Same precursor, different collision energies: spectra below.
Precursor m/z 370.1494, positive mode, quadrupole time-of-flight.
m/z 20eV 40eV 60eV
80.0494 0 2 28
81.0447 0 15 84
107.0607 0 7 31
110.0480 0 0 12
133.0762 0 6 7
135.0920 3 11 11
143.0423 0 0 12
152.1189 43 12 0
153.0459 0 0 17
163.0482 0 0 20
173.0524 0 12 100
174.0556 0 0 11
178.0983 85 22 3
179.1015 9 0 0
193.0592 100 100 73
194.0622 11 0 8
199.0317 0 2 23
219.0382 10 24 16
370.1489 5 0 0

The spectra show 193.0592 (C7H8F3N2O+) as the strongest signal at low energy, with 173.0524 (C7H7F2N2O+) taking its place at high energy.
adduct: [M+H]+
formula: C16H18F3N5O2
smiles: O=C(Nc1cccn(CC(F)(F)F)c1=O)N1CCCCC1c1cn[nH]c1
name: N-[2-oxo-1-(2,2,2-trifluoroethyl)-1,2-dihydropyridin-3-yl]-2-(1H-pyrazol-4-yl)piperidine-1-carboxamide
